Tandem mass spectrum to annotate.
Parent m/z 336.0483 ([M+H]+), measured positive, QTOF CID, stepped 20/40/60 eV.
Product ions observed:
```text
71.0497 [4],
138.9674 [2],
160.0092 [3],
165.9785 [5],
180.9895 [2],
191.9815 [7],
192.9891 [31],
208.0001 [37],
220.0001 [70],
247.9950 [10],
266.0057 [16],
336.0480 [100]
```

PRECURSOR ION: C14H14N3O3S2+
FORMULA: C14H13N3O3S2
SMILES: O=C(COC1CCOC1)Nc1nc2ccc3scnc3c2s1
